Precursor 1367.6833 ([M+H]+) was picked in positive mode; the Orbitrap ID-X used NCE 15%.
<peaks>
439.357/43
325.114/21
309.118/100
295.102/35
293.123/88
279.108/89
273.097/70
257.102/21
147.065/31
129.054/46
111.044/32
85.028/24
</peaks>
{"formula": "C65H106O30", "fragments": "309.118 C12H21O9+; 293.123 C12H21O8+; 279.108 C11H19O8+; 273.097 C12H17O7+; 129.054 C6H9O3+", "np_class": "Terpenoids; Triterpenoids", "groups": "ester, alcohol, glycoside", "smiles": "OC1C(OC2OC(CO)C(O)C(O)C2O)COC(OC2CCC3(C)C(CCC4(C)C3CC=C3C5CC(C)(C)CCC5(C(=O)OC5OC(COC6OC(CO)C(OC7OC(C)C(O)C(O)C7O)C(O)C6O)C(O)C(O)C5O)CCC34C)C2(C)C)C1OC1OC(C)C(O)C(O)C1O", "name": "Hederacolchiside E", "reported_from": "Hedera colchica"}
